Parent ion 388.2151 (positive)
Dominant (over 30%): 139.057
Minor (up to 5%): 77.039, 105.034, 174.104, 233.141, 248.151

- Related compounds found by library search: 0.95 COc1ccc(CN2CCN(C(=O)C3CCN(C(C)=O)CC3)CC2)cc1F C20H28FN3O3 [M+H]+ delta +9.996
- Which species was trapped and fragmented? [M+H]+
- Molecular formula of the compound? C20H26FN5O2
- What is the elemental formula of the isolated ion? C20H27FN5O2+
- Structure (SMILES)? CNC(=O)c1nc(C)c(C)c(N2CCC(NCc3ccc(OC)c(F)c3)C2)n1
- MS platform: Bruker timsTOF Pro 2
- Collision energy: 40 eV
- CCS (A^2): 195.3
